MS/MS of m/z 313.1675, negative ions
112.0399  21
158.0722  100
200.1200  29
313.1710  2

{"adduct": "[M-H]-", "formula": "C17H22N4O2", "fragments": "200.1200 C12H14N3-; 158.0722 C9H8N3-; 112.0399 C5H6NO2-", "groups": "alcohol; urea; benzene ring; pyrazole", "smiles": "CC(C)n1nc(-c2ccccc2)cc1NC(=O)NC1(CO)CC1", "instrument": "Bruker timsTOF Pro 2", "collision_energy": "20/40/60 eV combined", "ccs": "195.8"}
